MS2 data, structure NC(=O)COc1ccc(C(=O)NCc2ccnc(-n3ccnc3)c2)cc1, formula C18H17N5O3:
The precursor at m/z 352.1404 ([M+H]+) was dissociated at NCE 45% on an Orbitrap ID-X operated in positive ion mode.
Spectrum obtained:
above 30% of base peak at m/z 121.0284, 173.0824, 174.0902, 294.1117.
5-30% at m/z 158.0714, 159.0793, 307.1195, 352.1408.
